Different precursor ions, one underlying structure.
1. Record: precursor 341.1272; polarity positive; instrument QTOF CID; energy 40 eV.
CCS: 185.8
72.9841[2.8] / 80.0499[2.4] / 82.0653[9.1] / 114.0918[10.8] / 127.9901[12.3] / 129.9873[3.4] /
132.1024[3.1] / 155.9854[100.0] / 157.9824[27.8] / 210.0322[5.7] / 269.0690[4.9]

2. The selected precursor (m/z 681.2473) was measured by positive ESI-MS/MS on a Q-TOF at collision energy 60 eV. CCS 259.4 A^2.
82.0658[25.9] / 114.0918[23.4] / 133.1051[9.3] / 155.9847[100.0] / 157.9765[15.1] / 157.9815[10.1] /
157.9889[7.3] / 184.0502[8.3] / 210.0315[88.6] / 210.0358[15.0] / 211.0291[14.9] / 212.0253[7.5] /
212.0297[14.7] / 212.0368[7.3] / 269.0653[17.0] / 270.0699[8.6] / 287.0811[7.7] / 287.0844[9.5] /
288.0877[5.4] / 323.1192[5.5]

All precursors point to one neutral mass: 340.1199 from 341.1272 as [M+H]+, 340.1200 from 681.2473 as [2M+H]+.
1. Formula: C16H21ClN2O4
2. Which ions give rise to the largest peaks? from the [2M+H]+ precursor, 210.0315 C10H9ClNO2+; 155.9847 C6H3ClNO2+; 114.0918 C6H12NO+; 82.0658 C5H8N+
3. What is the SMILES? COC1CC(CO)N(C(=O)c2cnc(OCC3CC3)c(Cl)c2)C1
